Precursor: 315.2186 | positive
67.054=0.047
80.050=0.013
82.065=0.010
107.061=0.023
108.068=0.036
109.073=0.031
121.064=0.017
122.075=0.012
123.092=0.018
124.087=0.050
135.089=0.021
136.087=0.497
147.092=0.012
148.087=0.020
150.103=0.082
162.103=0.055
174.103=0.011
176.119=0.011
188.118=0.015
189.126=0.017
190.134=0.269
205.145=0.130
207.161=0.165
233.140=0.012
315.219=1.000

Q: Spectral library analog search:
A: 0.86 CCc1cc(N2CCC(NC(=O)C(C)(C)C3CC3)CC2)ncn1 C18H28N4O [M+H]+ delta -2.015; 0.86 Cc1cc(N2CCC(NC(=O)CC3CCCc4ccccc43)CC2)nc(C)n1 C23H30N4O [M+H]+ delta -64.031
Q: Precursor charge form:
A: [M+H]+
Q: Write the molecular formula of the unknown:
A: C18H26N4O
Q: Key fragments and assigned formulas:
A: 207.161 C11H19N4+, 205.145 C11H17N4+, 190.134 C11H16N3+, 162.103 C9H12N3+, 150.103 C8H12N3+, 136.087 C7H10N3+, 124.087 C6H10N3+, 67.054 C5H7+
Q: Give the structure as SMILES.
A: CCc1cc(N2CCC(NC(=O)CC3C=CCC3)CC2)ncn1
Q: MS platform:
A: Bruker timsTOF Pro 2
Q: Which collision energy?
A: 20/40/60 eV combined
Q: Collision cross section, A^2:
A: 185.2
